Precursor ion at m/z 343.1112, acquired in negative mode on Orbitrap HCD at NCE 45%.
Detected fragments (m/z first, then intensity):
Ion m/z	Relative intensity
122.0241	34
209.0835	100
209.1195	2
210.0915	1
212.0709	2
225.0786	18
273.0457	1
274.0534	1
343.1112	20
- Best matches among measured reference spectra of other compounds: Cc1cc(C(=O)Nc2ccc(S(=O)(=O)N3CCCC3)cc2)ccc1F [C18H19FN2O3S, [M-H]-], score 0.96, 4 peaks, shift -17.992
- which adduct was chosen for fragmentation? [M-H]-
- Monoisotopic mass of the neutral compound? 344.1195
- Candidate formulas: C19H13FN6 (-0.3 ppm), C12H23Cl2FN4O2 (+0.8 ppm), C18H23ClF2S (+2.2 ppm), C18H20N2O3S (-2.9 ppm); 41 CHNOPSFCl formulas within 5 ppm
- Formula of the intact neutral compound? C18H20N2O3S
- Assign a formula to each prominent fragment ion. 209.0835 C14H11NO-
- Moieties: amide; sulfonamide; benzene ring; pyrrolidine
- Resolved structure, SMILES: Cc1cccc(C(=O)Nc2ccc(S(=O)(=O)N3CCCC3)cc2)c1
